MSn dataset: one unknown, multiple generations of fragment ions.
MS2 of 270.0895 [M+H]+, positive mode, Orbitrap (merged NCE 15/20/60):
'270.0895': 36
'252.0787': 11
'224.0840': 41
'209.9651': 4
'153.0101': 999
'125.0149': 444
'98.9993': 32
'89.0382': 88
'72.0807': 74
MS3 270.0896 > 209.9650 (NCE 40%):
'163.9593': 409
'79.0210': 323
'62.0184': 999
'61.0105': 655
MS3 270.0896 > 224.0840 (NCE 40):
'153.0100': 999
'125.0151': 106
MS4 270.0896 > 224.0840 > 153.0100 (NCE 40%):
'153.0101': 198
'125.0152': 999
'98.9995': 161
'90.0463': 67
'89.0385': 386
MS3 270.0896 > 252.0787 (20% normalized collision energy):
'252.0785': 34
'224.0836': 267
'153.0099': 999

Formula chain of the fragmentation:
C13H17ClNO3+ -(CH2O2)-> C12H15ClNO+ -(C4H9N)-> C8H6ClO+
C13H17ClNO3+ -(H2O)-> C13H15ClNO2+
{"formula": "C13H16ClNO3", "smiles": "N(C)(C(=O)c1ccc(C)cc1Cl)C(CC)C(=O)O"}
